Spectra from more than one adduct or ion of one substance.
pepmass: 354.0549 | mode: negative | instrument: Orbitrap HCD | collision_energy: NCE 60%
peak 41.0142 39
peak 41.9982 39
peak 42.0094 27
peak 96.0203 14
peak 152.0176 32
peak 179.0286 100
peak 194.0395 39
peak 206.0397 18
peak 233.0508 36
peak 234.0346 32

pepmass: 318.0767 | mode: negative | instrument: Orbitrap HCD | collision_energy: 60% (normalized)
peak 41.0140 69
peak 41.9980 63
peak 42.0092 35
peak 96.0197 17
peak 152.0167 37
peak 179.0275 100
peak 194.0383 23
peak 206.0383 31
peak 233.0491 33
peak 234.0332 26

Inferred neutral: 319.0855 from 354.0549 as [M+Cl]-, 319.0840 from 318.0767 as [M-H]-
Proposed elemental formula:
C12H13N7O2S
Major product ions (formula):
from the [M-H]- precursor, 234.0332 C10H8N3O2S-, 206.0383 C9H8N3OS-, 152.0167 C7H6NOS-, 41.9980 CNO-, 41.0140 CHN2-
Canonical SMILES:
Cc1noc(CNC(=O)c2c(-n3cnnn3)sc(C)c2C)n1
